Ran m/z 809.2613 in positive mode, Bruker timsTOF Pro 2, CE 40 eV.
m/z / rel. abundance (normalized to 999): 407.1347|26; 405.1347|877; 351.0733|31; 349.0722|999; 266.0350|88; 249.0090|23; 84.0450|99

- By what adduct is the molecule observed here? [2M+H]+
- Formula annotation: C17H20N6O4S
- What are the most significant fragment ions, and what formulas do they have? 84.0450 C4H6NO+
- Present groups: amide; lactam; sulfonamide; benzene ring
- Structure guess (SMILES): CC(C)(C)N1CC(NC(=O)c2ccc3c(c2)S(=O)(=O)Nc2ncnn2-3)CC1=O
